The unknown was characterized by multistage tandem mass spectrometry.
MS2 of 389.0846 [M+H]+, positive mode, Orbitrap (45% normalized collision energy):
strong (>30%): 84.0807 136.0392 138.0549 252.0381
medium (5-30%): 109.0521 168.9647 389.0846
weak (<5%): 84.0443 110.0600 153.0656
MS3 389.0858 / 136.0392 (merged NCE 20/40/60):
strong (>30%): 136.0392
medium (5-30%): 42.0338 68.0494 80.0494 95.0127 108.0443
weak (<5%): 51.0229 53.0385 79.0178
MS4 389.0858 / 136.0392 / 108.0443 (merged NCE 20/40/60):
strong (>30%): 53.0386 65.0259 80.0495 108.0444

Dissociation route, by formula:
C19H22BrN2O2+, minus C12H16BrN gives C7H6NO2+, minus CO gives C6H6NO+
Which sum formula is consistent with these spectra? C19H21BrN2O2. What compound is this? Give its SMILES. Cn1cc(C(=O)N2CCCCC2Cc2ccccc2Br)ccc1=O.
